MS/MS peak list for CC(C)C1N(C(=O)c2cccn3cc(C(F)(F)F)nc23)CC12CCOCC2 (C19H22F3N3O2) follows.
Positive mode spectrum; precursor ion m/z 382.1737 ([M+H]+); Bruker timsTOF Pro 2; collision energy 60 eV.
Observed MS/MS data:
231.0387:6 213.0276:100 185.0327:78 165.0266:14 138.0155:2 96.0249:4 91.0543:2 79.0549:2
